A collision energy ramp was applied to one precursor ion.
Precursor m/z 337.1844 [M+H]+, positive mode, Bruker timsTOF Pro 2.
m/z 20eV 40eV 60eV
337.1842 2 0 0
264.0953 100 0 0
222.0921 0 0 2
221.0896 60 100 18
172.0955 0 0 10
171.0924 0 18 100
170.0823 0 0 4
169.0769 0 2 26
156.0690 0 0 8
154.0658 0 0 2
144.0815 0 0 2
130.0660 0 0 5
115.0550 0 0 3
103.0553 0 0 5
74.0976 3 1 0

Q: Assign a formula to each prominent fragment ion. 264.0953 C13H12F2N3O+, 221.0896 C12H11F2N2+. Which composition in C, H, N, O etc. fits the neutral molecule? C17H22F2N4O. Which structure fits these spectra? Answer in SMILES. CCN(CC)C(=O)NC(Cc1nccn1C(F)F)c1ccccc1. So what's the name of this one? 1-{2-[1-(difluoromethyl)-1H-imidazol-2-yl]-1-phenylethyl}-3,3-diethylurea.
